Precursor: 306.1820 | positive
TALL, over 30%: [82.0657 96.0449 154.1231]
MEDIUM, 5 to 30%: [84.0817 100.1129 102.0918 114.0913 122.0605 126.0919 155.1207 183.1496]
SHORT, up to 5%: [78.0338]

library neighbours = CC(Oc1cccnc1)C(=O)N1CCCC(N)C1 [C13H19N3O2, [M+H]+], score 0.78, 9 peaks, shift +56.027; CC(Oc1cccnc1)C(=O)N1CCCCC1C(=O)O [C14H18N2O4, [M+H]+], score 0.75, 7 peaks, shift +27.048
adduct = [M+H]+
formula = C16H23N3O3
precursor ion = C16H24N3O3+
fragments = 154.1231 C9H16NO+; 126.0919 C7H12NO+; 122.0605 C7H8NO+; 96.0449 C5H6NO+; 82.0657 C5H8N+
smiles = C1N(C(=O)C(C)Oc2cccnc2)CC(C)OC12CCNC2
instrument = Bruker timsTOF Pro 2
collision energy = 40 eV
ccs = 172.2
